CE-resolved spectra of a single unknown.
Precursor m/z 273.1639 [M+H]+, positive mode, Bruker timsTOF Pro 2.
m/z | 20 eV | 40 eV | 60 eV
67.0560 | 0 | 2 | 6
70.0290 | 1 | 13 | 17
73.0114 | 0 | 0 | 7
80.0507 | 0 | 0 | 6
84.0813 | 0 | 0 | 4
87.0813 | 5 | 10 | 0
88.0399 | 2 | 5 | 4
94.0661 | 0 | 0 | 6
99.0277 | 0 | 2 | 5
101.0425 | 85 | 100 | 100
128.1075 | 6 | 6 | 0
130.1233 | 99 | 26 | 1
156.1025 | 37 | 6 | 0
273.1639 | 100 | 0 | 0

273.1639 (C13H25N2O2S+) is most intense at low collision energy but is overtaken by 101.0425 (C5H9S+) at high collision energy.
FRAGMENTS: 156.1025 C8H14NO2+, 130.1233 C7H16NO+, 101.0425 C5H9S+, 87.0813 C5H11O+, 70.0290 C3H4NO+
FORMULA: C13H24N2O2S
SMILES: N(CC1CCCS1)C(=O)N1CCOC(C)(CC)C1
